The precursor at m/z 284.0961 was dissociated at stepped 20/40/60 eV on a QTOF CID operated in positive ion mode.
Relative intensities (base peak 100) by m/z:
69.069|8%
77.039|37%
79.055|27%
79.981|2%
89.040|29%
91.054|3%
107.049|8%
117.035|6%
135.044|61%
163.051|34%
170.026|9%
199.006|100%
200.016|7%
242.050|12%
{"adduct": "[M+H]+", "formula": "C13H17NO4S", "name": "2-{3-[(pent-4-en-2-yl)sulfamoyl]phenyl}acetic acid", "smiles": "C=CCC(C)NS(=O)(=O)c1cccc(CC(=O)O)c1"}
